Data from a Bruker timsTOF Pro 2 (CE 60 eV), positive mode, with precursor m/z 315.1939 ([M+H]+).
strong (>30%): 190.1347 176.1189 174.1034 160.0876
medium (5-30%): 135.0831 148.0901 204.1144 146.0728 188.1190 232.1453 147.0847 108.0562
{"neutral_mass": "314.1855", "precursor_ion": "C16H23N6O+", "formula": "C16H22N6O", "smiles": "C1CCCCc2c1ncnc2N1CCOC(c2nncn2C)C1"}
